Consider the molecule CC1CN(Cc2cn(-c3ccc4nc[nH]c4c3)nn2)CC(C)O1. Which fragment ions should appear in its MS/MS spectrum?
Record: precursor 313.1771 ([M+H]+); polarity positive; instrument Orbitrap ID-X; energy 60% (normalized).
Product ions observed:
Abundant (> 30 %): m/z 134.0596, 143.0600, 170.0709
Less abundant (5–30 %): m/z 70.0648 [C4H8N+], 80.0491 [C5H6N+], 110.0961 [C7H12N+], 116.0491, 128.1066 [C7H14NO+], 142.0522, 144.0552, 145.0505, 153.0443, 157.0630, 169.0632, 171.0549
Low abundance (≤ 5 %): m/z 56.0492 [C3H6N+], 89.0382, 93.0569 [C6H7N+], 98.0960 [C6H12N+], 128.0491
